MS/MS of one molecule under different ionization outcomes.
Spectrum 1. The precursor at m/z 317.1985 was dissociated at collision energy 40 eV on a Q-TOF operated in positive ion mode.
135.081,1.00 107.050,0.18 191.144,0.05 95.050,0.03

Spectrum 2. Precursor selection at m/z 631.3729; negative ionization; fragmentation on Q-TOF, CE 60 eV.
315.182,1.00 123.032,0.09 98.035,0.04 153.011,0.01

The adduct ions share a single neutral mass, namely 316.1912 from 317.1985 as [M+H]+, 316.1901 from 631.3729 as [2M-H]-.
1. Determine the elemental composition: C17H24N4O2
2. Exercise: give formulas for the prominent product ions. from the [M+H]+ precursor, 191.144 C13H19O+; 135.081 C9H11O+; 107.050 C7H7O+
3. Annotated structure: CC(C)COc1ccc(C(C)(C)C(=O)NCc2nnc[nH]2)cc1
4. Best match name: 2-methyl-2-[4-(2-methylpropoxy)phenyl]-N-[(4H-1,2,4-triazol-3-yl)methyl]propanamide
